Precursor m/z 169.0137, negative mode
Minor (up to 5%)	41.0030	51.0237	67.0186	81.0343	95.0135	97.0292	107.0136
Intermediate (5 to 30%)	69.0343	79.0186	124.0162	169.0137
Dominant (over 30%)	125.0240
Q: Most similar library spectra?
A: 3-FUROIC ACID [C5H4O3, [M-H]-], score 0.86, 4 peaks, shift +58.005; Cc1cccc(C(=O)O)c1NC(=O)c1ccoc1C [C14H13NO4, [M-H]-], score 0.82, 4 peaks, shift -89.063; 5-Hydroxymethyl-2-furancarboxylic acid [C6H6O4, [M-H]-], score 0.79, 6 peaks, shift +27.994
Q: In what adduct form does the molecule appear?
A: [M-H]-
Q: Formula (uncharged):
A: C7H6O5
Q: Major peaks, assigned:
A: 125.0240 C6H5O3-; 124.0162 C6H4O3-; 97.0292 C5H5O2-; 81.0343 C5H5O-; 79.0186 C5H3O-
Q: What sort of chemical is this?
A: Benzene and substituted derivatives / Benzoic acids and derivatives
Q: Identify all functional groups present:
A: carboxylic acid, phenol, benzene ring
Q: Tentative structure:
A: O=C(O)c1cc(O)c(O)c(O)c1
Q: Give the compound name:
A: Gallic acid
Q: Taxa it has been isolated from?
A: Vitis vinifera, Camellia sinensis, Terminalia chebula and 307 more
Q: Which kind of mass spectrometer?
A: Orbitrap ID-X, MSn scans merged into one pseudo-MS2
Q: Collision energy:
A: NCE 20/30/40/60 merged
